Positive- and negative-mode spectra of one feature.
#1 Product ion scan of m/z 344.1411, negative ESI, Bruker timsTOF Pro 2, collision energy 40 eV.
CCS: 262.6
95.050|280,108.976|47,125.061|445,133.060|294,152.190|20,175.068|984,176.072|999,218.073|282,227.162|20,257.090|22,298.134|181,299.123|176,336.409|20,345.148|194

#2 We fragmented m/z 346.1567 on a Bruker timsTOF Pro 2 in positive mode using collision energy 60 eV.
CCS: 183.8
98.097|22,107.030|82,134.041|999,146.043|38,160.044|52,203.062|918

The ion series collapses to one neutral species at 345.1484 from 344.1411 as [M-H]-, 345.1494 from 346.1567 as [M+H]+.
- What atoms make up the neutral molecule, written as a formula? C18H20FN3O3
- What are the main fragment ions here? from the [M-H]- precursor, 298.134 C17H17FN3O-, 218.073 C11H9FN3O-, 175.068 C10H8FN2-, 125.061 C7H9O2-, 95.050 C6H7O-
- Elucidated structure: Cn1nc(C(=O)NC2(C(=O)O)CCCCC2)cc1-c1ccc(F)cc1
